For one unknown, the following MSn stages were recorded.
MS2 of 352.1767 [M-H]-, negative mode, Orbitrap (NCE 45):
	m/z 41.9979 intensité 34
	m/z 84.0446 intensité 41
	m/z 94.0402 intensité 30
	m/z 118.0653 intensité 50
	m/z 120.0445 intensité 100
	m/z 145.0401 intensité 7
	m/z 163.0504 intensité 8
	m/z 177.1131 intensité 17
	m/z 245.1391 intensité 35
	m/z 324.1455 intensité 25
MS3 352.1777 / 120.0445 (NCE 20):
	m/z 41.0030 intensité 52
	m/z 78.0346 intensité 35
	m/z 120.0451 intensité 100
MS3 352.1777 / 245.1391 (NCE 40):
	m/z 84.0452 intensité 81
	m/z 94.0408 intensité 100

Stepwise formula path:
C19H22N5O2-, minus C12H16N4O gives C7H6NO-
C19H22N5O2-, minus C6H5NO gives C13H17N4O-
Formula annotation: C19H23N5O2
SMILES: O=C(NC1CCCN(c2cccnn2)C1)C1CCOC1c1cccnc1
